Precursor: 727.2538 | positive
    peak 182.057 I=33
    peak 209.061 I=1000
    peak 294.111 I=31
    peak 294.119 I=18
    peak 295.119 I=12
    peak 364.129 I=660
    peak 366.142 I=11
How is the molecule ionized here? [2M+H]+
Deduce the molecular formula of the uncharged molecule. C20H17N3O4
Exam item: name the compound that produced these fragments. 4-{3-methylnaphtho[1,2-b]furan-2-carbonyl}-3-(1,2,4-oxadiazol-3-yl)morpholine
Propose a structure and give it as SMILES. o1cnc(C2COCCN2C(=O)c2oc3c(ccc4ccccc43)c2C)n1
Which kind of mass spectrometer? Bruker timsTOF Pro 2
Which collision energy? 20/40/60 eV combined
CCS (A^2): 248.9
